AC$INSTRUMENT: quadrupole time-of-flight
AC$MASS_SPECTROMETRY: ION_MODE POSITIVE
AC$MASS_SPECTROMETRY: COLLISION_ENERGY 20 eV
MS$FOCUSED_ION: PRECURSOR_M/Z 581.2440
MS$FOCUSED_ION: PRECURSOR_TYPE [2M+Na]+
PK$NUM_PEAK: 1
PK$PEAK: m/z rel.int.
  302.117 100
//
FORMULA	C15H18FNO3
